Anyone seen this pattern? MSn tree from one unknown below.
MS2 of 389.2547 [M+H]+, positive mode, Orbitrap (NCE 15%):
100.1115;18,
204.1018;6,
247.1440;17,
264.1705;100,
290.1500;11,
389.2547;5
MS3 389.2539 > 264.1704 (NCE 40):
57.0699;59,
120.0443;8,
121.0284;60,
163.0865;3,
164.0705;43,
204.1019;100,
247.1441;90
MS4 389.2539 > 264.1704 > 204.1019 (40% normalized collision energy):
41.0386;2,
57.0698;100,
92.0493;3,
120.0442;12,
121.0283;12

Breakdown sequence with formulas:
C21H33N4O3+ -(C7H11NO)-> C14H22N3O2+ -(C2H8N2)-> C12H14NO2+
Molecular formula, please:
C21H32N4O3
Can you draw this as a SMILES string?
CC(C)(C)C(=O)Nc1ccc(C(=O)NCCNC(=O)NC2CCCCC2)cc1
